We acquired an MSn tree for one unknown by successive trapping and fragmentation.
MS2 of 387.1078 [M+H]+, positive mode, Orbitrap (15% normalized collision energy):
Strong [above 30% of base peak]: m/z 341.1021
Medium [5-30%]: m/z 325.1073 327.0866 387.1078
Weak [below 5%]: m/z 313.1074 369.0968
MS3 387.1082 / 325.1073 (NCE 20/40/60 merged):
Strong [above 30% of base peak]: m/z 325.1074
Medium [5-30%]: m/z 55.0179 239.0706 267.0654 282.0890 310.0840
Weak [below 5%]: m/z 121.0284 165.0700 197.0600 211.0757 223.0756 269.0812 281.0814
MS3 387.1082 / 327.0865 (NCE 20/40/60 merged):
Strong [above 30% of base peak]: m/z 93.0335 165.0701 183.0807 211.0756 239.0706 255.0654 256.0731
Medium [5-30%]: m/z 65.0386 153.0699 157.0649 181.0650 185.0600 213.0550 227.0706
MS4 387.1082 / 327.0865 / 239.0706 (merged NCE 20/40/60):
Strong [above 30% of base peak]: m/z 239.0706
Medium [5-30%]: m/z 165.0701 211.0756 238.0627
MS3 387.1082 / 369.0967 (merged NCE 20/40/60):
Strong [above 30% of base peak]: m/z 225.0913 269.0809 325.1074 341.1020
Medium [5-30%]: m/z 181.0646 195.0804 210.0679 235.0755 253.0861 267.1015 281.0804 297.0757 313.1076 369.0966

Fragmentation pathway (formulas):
C20H19O8+, minus CH2O3 gives C19H17O5+
C20H19O8+, minus C2H4O2 gives C18H15O6+, minus C3H4O3 gives C15H11O3+
C20H19O8+, minus H2O gives C20H17O7+
Formula: C20H18O8
Smiles: c1(-c2ccc(O)cc2)c(O)cc(C2=CC(=O)CC(OC)C(=O)O2)c(OC)c1O
